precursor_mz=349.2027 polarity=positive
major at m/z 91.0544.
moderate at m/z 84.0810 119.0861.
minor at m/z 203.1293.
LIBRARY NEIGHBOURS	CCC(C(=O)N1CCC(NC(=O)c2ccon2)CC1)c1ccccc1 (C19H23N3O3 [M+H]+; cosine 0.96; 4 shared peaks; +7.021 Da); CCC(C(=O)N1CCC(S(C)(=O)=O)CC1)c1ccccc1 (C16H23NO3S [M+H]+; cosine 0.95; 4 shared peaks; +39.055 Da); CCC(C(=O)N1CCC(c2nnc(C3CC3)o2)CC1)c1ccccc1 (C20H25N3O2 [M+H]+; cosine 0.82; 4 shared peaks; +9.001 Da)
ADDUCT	[M+H]+
FORMULA	C21H24N4O
FRAGMENTS	119.0861 C9H11+, 91.0544 C7H7+, 84.0810 C5H10N+
DIAGNOSTIC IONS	91.0544 = benzyl/tropylium; 84.0810 = tetrahydropyridinium (piperidine type)
RDBE	12
SMILES	CCC(C(=O)N1CCC(Nc2ncccc2C#N)CC1)c1ccccc1
NAME	2-{[1-(2-phenylbutanoyl)piperidin-4-yl]amino}pyridine-3-carbonitrile
INSTRUMENT	Bruker timsTOF Pro 2
COLLISION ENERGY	40 eV
CCS	189.1
